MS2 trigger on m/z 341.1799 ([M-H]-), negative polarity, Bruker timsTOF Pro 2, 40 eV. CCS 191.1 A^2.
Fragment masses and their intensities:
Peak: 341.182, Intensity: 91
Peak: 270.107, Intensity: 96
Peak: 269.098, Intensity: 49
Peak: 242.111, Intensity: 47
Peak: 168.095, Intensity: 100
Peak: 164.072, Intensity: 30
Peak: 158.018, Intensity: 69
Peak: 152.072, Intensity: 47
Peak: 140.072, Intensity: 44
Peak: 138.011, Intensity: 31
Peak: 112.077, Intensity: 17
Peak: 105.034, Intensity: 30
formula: C16H24F2N4O2
name: N-[3-(difluoromethyl)-1-(2-methylpropyl)-1H-pyrazol-4-yl]-5-oxo-1-(propan-2-yl)pyrrolidine-3-carboxamide
smiles: CC(C)Cn1cc(NC(=O)C2CC(=O)N(C(C)C)C2)c(C(F)F)n1
